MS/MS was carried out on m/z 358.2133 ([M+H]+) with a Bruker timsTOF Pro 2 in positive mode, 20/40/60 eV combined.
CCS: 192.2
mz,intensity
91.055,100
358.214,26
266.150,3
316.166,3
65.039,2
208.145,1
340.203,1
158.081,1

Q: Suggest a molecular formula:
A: C20H27N3O3
Q: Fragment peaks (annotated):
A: 91.055 C7H7+
Q: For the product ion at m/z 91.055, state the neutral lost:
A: C13H21N3O3
Q: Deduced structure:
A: CC(C)n1cc(C2CN(C(=O)COCc3ccccc3)CC2CO)cn1
